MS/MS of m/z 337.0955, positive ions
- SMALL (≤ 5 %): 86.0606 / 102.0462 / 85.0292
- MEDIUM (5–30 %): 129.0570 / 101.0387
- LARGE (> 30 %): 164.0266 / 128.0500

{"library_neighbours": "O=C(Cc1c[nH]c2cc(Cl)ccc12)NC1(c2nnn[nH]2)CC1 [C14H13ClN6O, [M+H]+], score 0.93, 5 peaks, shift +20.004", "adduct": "[M+H]+", "candidate_formulas": "C16H17ClN2O4 (+1.6 ppm), C13H19F2N2O2PS (+2.8 ppm), C18H8N8 (+3.1 ppm); 95 CHNOPSFCl formulas within 10 ppm", "formula": "C16H17ClN2O4", "fragments": "164.0266 C9H7ClN+; 129.0570 C9H7N+; 128.0500 C9H6N+; 101.0387 C8H5+; 86.0606 C4H8NO+", "rdbe": "9", "smiles": "C1C(CC(=O)O)OCCN1C(=O)Cc1c[nH]c2cc(Cl)ccc12", "instrument": "Bruker timsTOF Pro 2", "collision_energy": "60 eV", "ccs": "178.8"}
